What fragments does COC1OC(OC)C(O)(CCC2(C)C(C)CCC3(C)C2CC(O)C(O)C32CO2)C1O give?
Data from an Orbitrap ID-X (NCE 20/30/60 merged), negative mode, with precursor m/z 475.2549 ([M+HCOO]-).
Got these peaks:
475.253 (27), 429.247 (52, C22H37O8-), 411.236 (7, C22H35O7-), 381.226 (9, C21H33O6-), 149.060 (5, C9H9O2-), 85.029 (6, C4H5O2-), 84.021 (7, C4H4O2-), 44.998 (100, CHO2-)
